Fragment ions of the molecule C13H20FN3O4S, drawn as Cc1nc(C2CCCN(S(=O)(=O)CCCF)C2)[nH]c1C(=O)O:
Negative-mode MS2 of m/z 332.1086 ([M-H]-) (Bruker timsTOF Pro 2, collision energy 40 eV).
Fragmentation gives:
{162.104, 5} {164.119, 100} {208.110, 23}
CCS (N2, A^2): 167.3
